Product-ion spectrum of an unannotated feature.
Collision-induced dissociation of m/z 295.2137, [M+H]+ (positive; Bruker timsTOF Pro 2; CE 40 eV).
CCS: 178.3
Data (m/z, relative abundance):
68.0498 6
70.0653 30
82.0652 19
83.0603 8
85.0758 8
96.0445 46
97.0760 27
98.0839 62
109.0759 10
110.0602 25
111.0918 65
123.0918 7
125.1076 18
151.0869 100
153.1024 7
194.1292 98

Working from [M+H]+: M = 295.2137 - 1.0073 = 294.2064 Da.
Within 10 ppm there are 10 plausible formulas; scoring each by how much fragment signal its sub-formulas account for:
C8H26N10S +0.5 ppm, 45%
C15H26N4O2 +2.9 ppm, 100%
C10H27ClN8 +5.8 ppm, 56%
C8H23FN10O +8.1 ppm, 63%
C10H24F2N8 -9.4 ppm, 45%
Chosen: C15H26N4O2. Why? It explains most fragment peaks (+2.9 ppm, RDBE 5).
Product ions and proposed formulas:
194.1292 C10H16N3O+, loss of C5H11NO
151.0869 C8H11N2O+, loss of C7H16N2O
111.0918 C6H11N2+, loss of C9H16N2O2
110.0602 C6H8NO+, loss of C9H19N3O
98.0839 C5H10N2+, loss of C10H17N2O2
97.0760 C5H9N2+, loss of C10H18N2O2
96.0445 C5H6NO+, loss of C10H21N3O
82.0652 C5H8N+, loss of C10H19N3O2
70.0653 C4H8N+, loss of C11H19N3O2
Fragment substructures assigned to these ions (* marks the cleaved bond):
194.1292 *CN1CCN(Cc2cc(C)no2)CC1
96.0445 *Cc1cc(C)no1
These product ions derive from Cc1cc(CN2CCN(CCC(=O)NC(C)C)CC2)on1, molecular formula C15H26N4O2.
